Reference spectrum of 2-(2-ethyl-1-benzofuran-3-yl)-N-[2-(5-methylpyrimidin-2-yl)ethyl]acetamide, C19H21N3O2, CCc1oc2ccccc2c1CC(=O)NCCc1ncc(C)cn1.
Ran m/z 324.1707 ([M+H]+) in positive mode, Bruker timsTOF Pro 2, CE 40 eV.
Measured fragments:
strong (>30%): 121.0769
medium (5-30%): 109.0770 159.0813
weak (<5%): 91.0546 131.0500 131.0864 145.0656
CCS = 180.6
